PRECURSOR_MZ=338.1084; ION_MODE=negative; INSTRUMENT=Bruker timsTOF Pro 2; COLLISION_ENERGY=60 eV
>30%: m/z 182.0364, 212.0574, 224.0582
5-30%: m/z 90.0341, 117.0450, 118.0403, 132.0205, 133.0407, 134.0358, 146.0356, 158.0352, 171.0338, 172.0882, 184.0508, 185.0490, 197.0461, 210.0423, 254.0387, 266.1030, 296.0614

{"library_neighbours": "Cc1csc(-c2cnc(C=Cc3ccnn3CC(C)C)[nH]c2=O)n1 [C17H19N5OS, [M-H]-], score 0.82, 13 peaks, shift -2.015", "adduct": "[M-H]-", "formula": "C17H17N5OS", "precursor_ion": "C17H16N5OS-", "fragments": "296.0614 C14H10N5OS-, 197.0461 C10H5N4O-, 184.0508 C10H6N3O-, 182.0364 C10H4N3O-, 90.0341 C6H4N-", "smiles": "Cc1csc(-c2cnc(C=Cc3ccnn3CC3CC3)[nH]c2=O)n1", "name": "2-{2-[1-(cyclopropylmethyl)-1H-pyrazol-5-yl]ethenyl}-5-(4-methyl-1,3-thiazol-2-yl)-3,4-dihydropyrimidin-4-one"}
